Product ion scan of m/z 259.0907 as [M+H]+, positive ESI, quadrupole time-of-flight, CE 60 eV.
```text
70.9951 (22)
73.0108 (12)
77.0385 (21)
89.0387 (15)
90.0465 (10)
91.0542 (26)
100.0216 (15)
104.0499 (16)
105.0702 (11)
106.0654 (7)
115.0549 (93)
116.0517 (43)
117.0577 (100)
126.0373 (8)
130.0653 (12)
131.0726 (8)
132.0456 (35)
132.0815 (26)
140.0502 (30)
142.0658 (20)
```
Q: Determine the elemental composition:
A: C14H14N2OS
Q: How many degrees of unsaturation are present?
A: 9
Q: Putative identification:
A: 2-methyl-1-(4-methyl-1,3-thiazole-5-carbonyl)-2,3-dihydro-1H-indole
Q: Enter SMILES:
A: c1nc(C)c(C(=O)N2c3ccccc3CC2C)s1
